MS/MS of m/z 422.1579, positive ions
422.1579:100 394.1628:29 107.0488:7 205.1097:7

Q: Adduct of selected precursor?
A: [M+Na]+
Q: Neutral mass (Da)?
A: 399.1682
Q: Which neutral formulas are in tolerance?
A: C22H25NO6 (+1.2 ppm), C16H26FN7S2 (+2.9 ppm), C17H26ClN5O4 (+3.4 ppm); 46 CHNOPSFCl formulas within 5 ppm
Q: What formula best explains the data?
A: C22H25NO6
Q: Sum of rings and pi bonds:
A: 11
Q: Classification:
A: Hydrocarbon derivatives > Tropones
Q: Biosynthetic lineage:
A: Alkaloids; Tyrosine alkaloids
Q: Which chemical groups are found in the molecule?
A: amide; methoxy; benzene ring
Q: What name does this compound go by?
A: colchicine
Q: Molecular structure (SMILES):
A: COc1cc2c(c(OC)c1OC)-c1ccc(OC)c(=O)cc1C(NC(C)=O)CC2
Q: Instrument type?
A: Orbitrap ID-X, MSn scans merged into one pseudo-MS2
Q: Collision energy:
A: stepped or merged NCE 20/30/40/60
